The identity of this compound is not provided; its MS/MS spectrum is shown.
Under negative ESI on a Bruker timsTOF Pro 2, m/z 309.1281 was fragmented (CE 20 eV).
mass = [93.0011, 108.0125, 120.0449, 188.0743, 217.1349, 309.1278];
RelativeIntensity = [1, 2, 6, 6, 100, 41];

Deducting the [M-H]- adduct from the precursor gives 309.1281 + 1.0073 = 310.1354 Da.
With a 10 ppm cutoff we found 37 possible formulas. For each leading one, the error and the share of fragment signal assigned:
C13H16F2N6O 0.0 ppm, 100%
C15H22N2O3S +0.8 ppm, 100%
C10H17F3N6O2 -3.7 ppm, 100%
Both C15H22N2O3S and C13H16F2N6O account for the product ions equally. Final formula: C15H22N2O3S (+0.8 ppm, RDBE 6).
Here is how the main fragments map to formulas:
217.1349 C13H17N2O-, loss of C2H4O2S
188.0743 C8H14NO2S-, loss of C7H7NO
120.0449 C7H6NO-, loss of C8H15NO2S
Result: N-{[1-(ethanesulfonyl)piperidin-2-yl]methyl}benzamide | C15H22N2O3S | CCS(=O)(=O)N1CCCCC1CNC(=O)c1ccccc1
